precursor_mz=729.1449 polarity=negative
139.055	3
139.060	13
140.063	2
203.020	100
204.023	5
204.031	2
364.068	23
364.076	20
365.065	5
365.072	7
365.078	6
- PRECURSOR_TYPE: [2M-H]-
- Formula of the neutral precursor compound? C17H19NO4S2
- Formula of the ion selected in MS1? C34H37N2O8S4-
- Exercise: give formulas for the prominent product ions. 364.068 C17H18NO4S2-
- What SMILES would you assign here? CC(C)(C)c1ccc(S(=O)(=O)N2c3ccccc3CC2C(=O)O)s1
- Instrument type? Bruker timsTOF Pro 2
- CE: 40 eV
- Collision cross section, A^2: 249.8
